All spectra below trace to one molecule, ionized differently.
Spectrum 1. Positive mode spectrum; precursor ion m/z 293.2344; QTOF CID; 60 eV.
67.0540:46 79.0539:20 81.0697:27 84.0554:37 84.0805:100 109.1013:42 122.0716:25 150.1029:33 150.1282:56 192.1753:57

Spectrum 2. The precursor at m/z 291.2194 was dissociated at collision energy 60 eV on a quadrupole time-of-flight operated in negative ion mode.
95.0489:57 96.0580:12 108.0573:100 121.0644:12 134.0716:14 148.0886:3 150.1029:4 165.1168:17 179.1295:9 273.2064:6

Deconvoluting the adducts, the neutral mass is 292.2271 from 293.2344 as [M+H]+, 292.2267 from 291.2194 as [M-H]-.
Formula	C16H28N4O
Fragments	from the [M+H]+ precursor, 192.1753 C13H22N+, 150.1282 C10H16N+, 109.1013 C8H13+, 84.0805 C5H10N+, 67.0540 C5H7+
Smiles	Cc1nc(C2CCCCN2CC2(O)CCC(C)CC2)n[nH]1
Name	4-methyl-1-{[2-(5-methyl-1H-1,2,4-triazol-3-yl)piperidin-1-yl]methyl}cyclohexan-1-ol
